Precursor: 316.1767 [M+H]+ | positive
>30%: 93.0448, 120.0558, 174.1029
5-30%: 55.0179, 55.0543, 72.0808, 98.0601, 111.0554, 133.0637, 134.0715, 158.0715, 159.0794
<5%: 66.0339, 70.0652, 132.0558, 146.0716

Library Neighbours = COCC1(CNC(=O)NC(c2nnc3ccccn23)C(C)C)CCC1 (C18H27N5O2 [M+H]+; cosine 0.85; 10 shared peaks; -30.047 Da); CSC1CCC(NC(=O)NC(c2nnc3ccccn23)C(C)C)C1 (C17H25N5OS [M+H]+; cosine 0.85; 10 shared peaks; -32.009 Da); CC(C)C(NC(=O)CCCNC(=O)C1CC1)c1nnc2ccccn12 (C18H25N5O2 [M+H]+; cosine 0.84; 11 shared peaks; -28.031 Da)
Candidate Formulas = C16H21N5O2 (-0.3 ppm), C8H23ClFN9O (-1.2 ppm), C11H21F4N5O (+3.8 ppm); 12 CHNOPSFCl formulas within 5 ppm
Formula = C16H21N5O2
Smiles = CC(C)C(NC(=O)C1CCCC(=O)N1)c1nnc2ccccn12
Instrument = Orbitrap ID-X
Collision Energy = NCE 60%
